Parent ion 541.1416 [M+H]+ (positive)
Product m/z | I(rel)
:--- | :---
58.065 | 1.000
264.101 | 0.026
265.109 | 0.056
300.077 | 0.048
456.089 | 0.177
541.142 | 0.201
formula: C25H25ClN6O4S
fragments: 456.089 C21H19ClN5O3S+; 265.109 C15H13N4O+; 58.065 C3H8N+
class: Amino acids, peptides, and analogues
smiles: S(=O)(=O)(Nc1nc2ccccc2nc1Nc1cc(OC)ccc1Cl)c1cccc(NC(=O)C(C)(C)N)c1
name: Pilaralisib
instrument: Orbitrap ID-X
collision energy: 20% (normalized)
